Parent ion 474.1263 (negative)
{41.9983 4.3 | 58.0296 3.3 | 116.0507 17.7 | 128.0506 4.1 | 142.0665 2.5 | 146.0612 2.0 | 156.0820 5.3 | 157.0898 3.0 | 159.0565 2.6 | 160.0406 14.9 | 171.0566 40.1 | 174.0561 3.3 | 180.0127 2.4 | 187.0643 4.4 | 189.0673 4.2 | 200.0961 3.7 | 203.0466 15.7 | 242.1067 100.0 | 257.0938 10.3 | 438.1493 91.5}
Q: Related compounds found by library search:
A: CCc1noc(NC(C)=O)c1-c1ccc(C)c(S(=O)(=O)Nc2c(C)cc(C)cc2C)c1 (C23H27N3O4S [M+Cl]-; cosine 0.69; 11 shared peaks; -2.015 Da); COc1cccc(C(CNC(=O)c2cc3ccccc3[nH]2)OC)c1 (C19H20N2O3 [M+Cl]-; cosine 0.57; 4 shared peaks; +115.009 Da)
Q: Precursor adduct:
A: [M+Cl]-
Q: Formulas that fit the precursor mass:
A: C18H28F2NO7P (-0.6 ppm), C23H25N3O4S (+0.7 ppm), C17H27ClF5NO4 (+4.6 ppm); 100 CHNOPSFCl formulas within 5 ppm
Q: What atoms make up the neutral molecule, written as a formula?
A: C23H25N3O4S
Q: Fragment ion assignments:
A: 438.1493 C23H24N3O4S-, 156.0820 C11H10N-, 116.0507 C8H6N-, 58.0296 C2H4NO-, 41.9983 CNO-
Q: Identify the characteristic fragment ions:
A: 41.9983 = cyanate
Q: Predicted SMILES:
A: CCc1noc(NC(C)=O)c1-c1ccc(C)c(S(=O)(=O)N2CCCc3ccccc32)c1
Q: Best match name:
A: N-{3-ETHYL-4-[4-METHYL-3-(1,2,3,4-TETRAHYDROQUINOLINE-1-SULFONYL)PHENYL]-1,2-OXAZOL-5-YL}ACETAMIDE
Q: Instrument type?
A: Orbitrap ID-X
Q: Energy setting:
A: NCE 15/20/60 merged
